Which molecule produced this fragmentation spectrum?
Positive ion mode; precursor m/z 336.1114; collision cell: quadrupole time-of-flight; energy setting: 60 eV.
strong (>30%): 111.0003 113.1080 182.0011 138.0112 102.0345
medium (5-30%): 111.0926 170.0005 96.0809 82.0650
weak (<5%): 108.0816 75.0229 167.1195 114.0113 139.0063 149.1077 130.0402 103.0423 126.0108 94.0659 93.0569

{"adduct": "[M+H]+", "formula": "C16H18ClN3O3", "smiles": "C(=O)(CCn1c(=O)oc2cc(Cl)ccc21)N1CC2CNCC2C1", "name": "3-{3-[(3aR,6aS)-octahydropyrrolo[3,4-c]pyrrol-2-yl]-3-oxopropyl}-6-chloro-2,3-dihydro-1,3-benzoxazol-2-one"}
